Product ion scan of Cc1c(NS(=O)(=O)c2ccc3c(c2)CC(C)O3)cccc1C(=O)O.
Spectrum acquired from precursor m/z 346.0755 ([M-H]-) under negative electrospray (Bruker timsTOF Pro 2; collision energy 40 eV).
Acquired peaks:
- 5–30 %: 105.0584, 133.0654, 196.0204
- > 30 %: 132.0576, 148.0529, 197.0274, 212.0385
